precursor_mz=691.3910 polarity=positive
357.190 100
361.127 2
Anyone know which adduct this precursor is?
[2M+Na]+
Suggest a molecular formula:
C17H26N4O3
What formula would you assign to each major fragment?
357.190 C17H26N4NaO3+
Instrument:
Bruker timsTOF Pro 2
Energy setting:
20/40/60 eV combined
Collision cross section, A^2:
254.6
